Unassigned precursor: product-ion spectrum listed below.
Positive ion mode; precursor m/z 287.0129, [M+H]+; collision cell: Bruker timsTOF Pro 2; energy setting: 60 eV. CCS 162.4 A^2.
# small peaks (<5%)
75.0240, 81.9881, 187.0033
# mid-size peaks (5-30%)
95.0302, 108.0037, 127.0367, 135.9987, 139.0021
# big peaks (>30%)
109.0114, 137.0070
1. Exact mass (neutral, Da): 286.0046
2. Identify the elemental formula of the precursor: C11H9F2N2OS2+
3. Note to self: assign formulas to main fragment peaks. 137.0070 C7H5OS+, 135.9987 C7H4OS+
4. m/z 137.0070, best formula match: C7H5OS+
5. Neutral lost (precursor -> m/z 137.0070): C4H4F2N2S
6. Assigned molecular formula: C11H8F2N2OS2
7. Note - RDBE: 8
8. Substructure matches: amide, thioether, benzene ring, thiazole
9. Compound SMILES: c1(C(=O)Nc2nccs2)ccc(SC(F)F)cc1
